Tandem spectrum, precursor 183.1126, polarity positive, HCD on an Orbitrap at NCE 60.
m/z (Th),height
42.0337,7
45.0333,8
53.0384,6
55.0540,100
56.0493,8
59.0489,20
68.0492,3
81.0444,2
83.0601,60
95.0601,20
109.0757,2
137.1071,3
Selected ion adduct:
[M+H]+
Formulas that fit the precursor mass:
C9H14N2O2 (-1.1 ppm), C4H15ClN6 (+3.6 ppm)
What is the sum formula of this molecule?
C9H14N2O2
Which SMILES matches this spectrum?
Cc1cnn(C(C(=O)O)C(C)C)c1
